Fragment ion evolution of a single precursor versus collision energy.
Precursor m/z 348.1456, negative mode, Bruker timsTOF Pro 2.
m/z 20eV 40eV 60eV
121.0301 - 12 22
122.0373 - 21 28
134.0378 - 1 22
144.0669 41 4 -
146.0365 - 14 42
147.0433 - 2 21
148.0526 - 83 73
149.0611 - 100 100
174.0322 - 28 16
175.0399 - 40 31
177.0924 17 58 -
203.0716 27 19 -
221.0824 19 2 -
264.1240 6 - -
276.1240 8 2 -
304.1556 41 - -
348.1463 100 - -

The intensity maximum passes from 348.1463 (C18H22NO6-) at low energy to 149.0611 (C9H9O2-) at high energy.
Question: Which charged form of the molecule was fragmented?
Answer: [M-H]-
Question: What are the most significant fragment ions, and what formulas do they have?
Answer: 304.1556 C17H22NO4-, 203.0716 C12H11O3-, 177.0924 C11H13O2-, 175.0399 C10H7O3-, 174.0322 C10H6O3-, 149.0611 C9H9O2-, 148.0526 C9H8O2-, 147.0433 C9H7O2-
Question: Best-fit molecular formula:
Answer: C18H23NO6
Question: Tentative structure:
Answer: CCOc1cccc2c1OCC(C(=O)N1CCOC(CC(=O)O)C1)C2
